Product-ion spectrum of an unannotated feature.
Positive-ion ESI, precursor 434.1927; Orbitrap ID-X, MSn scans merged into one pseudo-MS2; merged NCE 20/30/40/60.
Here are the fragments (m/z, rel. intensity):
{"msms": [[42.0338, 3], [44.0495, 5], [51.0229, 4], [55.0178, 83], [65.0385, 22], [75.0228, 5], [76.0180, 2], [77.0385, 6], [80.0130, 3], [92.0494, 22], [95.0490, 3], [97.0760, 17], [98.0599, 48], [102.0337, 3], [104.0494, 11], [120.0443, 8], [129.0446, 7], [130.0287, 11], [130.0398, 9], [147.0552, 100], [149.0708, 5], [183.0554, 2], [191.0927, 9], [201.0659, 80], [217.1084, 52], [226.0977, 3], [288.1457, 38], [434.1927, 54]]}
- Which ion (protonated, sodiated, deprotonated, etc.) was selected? [M+H]+
- Which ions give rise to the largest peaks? 217.1084 C11H13N4O+; 201.0659 C11H9N2O2+; 147.0552 C8H7N2O+; 98.0599 C5H8NO+; 55.0178 C3H3O+
- The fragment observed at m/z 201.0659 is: C11H9N2O2+
- Give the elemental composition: C22H23N7O3
- 2D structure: Cc1cc(C)n(-c2ccc(=O)n(CCNC(=O)CCn3cnc4ccccc4c3=O)n2)n1
